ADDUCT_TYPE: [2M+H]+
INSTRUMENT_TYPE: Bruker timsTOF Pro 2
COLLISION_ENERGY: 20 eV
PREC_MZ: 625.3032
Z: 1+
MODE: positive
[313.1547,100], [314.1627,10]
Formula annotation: C18H20N2O3.
